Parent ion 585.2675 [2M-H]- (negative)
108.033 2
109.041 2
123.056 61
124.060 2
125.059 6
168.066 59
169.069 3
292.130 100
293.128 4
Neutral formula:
C14H19N3O4
Formula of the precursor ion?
C28H37N6O8-
Major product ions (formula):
292.130 C14H18N3O4-, 168.066 C8H10NO3-, 123.056 C6H7N2O-
Structure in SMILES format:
COc1cc(NC(=O)NC2CCC(C(=O)O)CC2)ccn1
Exam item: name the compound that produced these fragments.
4-{[(2-methoxypyridin-4-yl)carbamoyl]amino}cyclohexane-1-carboxylic acid
MS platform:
Bruker timsTOF Pro 2
Collision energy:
40 eV
Collision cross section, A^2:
250.9
